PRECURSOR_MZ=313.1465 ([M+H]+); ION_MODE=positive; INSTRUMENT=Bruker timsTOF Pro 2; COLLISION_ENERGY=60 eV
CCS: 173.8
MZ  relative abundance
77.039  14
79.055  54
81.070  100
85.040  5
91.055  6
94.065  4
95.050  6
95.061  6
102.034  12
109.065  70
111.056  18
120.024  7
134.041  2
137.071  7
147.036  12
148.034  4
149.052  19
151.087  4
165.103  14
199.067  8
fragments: 199.067 C12H8FN2+, 165.103 C9H13N2O+, 149.052 C8H6FN2+, 147.036 C8H4FN2+, 111.056 C5H7N2O+, 102.034 C7H4N+, 81.070 C6H9+, 77.039 C6H5+
formula: C17H17FN4O
groups: aniline nitrogen; nitrile; benzene ring; pyrrolidine; aryl fluoride
smiles: Cc1nnc(C23CCCC2CN(c2ccc(C#N)cc2F)C3)o1
